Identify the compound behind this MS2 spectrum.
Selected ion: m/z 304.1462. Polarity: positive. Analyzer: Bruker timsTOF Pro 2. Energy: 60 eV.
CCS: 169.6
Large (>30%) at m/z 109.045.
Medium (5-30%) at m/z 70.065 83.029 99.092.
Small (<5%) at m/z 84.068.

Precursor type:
[M+H]+
Formula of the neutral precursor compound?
C16H18FN3O2
Groups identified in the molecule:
amide; tertiary amine; benzene ring; piperazine; aryl fluoride
Suggested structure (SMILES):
O=C(Cc1ccccc1F)N1CCN(Cc2ccon2)CC1
